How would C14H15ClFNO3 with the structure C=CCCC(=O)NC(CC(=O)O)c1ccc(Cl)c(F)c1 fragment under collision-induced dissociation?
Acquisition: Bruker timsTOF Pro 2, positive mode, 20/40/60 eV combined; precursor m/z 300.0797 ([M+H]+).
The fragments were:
100.0764	100	C5H10NO+
159.0014	94
158.0174	91	C7H6ClFN+
95.0298	76	C6H4F+
131.0066	46	C6H5ClF+
183.0014	40	C9H5ClFO+
CCS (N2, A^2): 166.0
